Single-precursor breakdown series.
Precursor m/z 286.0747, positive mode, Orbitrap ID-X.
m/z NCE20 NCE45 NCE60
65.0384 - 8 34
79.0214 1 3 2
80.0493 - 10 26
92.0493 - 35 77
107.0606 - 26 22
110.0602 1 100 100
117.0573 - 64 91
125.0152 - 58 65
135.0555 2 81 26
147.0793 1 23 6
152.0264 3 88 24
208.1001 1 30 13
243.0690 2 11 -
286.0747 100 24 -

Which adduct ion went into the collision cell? [M+H]+. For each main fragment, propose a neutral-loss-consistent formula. 243.0690 C14H12ClN2+, 208.1001 C14H12N2+, 152.0264 C8H7ClN+, 125.0152 C7H6Cl+, 117.0573 C8H7N+, 107.0606 C6H7N2+, 92.0493 C6H6N+. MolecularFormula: C15H12ClN3O. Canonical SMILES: Nc1cccc(Nc2ncc(-c3ccc(Cl)cc3)o2)c1. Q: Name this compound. SIRT7 inhibitor 97491.
